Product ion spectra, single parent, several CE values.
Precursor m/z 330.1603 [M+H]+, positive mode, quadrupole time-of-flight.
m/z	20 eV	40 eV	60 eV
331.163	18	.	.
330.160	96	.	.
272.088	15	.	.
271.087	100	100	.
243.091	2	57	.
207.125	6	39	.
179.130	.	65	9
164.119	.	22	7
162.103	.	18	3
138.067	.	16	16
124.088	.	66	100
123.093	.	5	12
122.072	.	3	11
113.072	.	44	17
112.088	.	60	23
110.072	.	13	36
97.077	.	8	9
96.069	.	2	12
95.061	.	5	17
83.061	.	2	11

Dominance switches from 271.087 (C10H15N4O3S+) to 124.088 (C6H10N3+) across the collision energy range.
{"fragments": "271.087 C10H15N4O3S+; 243.091 C9H15N4O2S+; 207.125 C10H15N4O+; 179.130 C9H15N4+; 164.119 C9H14N3+; 162.103 C9H12N3+; 138.067 C6H8N3O+; 124.088 C6H10N3+", "formula": "C13H23N5O3S", "smiles": "CCN(C)S(=O)(=O)NC1CCCN(c2cc(C)nn2C)C1=O"}
